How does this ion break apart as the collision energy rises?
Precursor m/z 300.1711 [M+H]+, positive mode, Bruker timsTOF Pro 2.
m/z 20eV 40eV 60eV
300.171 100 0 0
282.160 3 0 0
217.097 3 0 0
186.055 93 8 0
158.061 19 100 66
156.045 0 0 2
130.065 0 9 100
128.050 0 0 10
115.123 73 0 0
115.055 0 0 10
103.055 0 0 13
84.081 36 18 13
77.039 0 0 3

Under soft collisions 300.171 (C17H22N3O2+) leads; under hard collisions 130.065 (C9H8N+) leads.
FRAGMENTS: 186.055 C11H8NO2+, 158.061 C10H8NO+, 130.065 C9H8N+, 115.123 C6H15N2+, 84.081 C5H10N+
FORMULA: C17H21N3O2
SMILES: CNC1CCCN(C(=O)Cc2cc3ccccc3[nH]c2=O)C1
